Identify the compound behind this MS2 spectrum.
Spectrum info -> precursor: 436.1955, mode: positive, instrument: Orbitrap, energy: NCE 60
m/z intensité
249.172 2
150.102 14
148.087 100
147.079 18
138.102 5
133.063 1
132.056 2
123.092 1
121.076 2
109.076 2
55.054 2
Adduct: [M+H]+
Formula: C21H24F3N5O2
Groups: amide, urea, benzene ring, imidazole, trifluoromethyl
Smiles: Cn1c(CNC(=O)C2CCC2)nc2c1CN(C(=O)Nc1ccc(C(F)(F)F)cc1)CC2
